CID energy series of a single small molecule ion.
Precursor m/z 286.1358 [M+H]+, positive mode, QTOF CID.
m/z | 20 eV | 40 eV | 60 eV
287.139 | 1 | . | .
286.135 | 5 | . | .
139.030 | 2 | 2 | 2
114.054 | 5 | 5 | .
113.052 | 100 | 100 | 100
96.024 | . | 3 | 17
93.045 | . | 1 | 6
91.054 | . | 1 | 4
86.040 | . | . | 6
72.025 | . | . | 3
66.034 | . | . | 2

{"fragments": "113.052 C5H6FN2+; 96.024 C5H3FN+", "formula": "C16H16FN3O", "smiles": "O=C(NCC1CC1c1ccccc1)Nc1ccncc1F"}
